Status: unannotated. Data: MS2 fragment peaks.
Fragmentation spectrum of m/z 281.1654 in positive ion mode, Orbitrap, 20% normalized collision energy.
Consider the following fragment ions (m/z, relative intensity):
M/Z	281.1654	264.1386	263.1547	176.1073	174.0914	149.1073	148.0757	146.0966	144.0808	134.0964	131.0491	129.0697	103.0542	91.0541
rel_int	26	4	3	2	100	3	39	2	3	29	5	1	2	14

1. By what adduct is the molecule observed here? [M+H]+
2. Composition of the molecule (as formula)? C18H20N2O
3. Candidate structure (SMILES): NCCN(Cc1ccccc1)C(=O)C1Cc2ccccc21
